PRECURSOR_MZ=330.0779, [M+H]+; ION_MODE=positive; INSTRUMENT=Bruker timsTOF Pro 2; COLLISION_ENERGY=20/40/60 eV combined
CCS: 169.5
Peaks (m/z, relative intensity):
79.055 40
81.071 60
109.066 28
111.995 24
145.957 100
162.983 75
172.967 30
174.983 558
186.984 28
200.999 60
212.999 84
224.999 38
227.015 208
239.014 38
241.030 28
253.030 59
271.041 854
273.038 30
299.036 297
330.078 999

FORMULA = C14H17Cl2N3O2
SMILES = C12(C(=O)NC)CCOCC1CN(c1ncc(Cl)cc1Cl)C2
